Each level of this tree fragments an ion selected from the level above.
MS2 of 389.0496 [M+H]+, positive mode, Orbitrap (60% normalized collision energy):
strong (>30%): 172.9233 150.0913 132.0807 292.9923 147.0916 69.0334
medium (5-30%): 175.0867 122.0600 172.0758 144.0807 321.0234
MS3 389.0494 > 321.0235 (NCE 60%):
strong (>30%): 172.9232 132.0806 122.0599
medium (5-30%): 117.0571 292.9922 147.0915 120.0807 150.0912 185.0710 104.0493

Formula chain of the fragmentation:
C18H18BrN2O3+ -(C4H4O)-> C14H14BrN2O2+
{"formula": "C18H17BrN2O3", "smiles": "O=C(Nc1ccc2c(c1)N(C(=O)C1CC1)CCC2)c1ccc(Br)o1"}
